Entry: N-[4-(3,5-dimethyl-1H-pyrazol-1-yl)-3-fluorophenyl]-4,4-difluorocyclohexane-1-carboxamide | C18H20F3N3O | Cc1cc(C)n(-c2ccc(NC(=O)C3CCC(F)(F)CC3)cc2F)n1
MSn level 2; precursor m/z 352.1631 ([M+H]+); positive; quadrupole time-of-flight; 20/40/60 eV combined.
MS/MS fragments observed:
99.0609 : 60 <C6H8F+>
206.1099 : 80
207.0982 : 39
260.1198 : 184 <C14H15FN3O+>
332.1582 : 290 <C18H20F2N3O+>
352.1651 : 999 <C18H21F3N3O+>
Ion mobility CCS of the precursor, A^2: 191.2
